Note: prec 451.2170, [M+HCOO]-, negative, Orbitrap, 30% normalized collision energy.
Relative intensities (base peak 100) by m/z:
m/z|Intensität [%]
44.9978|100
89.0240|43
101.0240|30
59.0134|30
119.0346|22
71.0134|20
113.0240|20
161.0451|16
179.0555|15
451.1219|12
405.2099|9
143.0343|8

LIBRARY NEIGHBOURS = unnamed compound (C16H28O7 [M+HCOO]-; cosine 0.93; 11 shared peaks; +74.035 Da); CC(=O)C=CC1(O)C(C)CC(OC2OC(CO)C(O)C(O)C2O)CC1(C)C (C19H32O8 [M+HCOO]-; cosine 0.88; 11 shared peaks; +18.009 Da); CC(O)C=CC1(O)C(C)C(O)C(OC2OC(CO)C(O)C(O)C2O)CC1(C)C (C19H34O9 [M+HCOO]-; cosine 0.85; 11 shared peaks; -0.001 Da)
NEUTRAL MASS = 406.2203
CANDIDATE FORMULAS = C25H36Cl2 (-1.5 ppm), C19H34O9 (-3.7 ppm), C24H27FN4O (+4.7 ppm); 38 CHNOPSFCl formulas within 5 ppm
FORMULA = C19H34O9
DIAGNOSTIC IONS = 113.0240 = hexuronic-acid or hexose ring fragment; 59.0134 = acetate or sugar cross-ring ion
NP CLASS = Terpenoids > Apocarotenoids > Megastigmanes
SMILES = CC(O)C=CC1(O)C(C)C(OC2OC(CO)C(O)C(O)C2O)C(O)CC1(C)C
